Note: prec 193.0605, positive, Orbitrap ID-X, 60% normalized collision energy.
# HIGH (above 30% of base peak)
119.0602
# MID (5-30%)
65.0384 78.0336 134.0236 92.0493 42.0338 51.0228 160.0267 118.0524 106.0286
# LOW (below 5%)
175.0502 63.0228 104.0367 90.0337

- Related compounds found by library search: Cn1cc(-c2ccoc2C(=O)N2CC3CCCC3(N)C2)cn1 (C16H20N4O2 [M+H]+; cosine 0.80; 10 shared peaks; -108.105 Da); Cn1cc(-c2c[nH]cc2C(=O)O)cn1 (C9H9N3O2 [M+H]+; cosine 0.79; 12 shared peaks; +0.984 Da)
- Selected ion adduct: [M+H]+
- Monoisotopic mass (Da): 192.0535
- Neutral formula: C9H8N2O3
- What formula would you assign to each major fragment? 175.0502 C9H7N2O2+, 160.0267 C8H4N2O2+, 119.0602 C7H7N2+, 118.0524 C7H6N2+, 51.0228 C4H3+
- Neutral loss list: H2O (water) to 175.0502
- Output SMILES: Cn1cc(-c2ccoc2C(=O)O)cn1
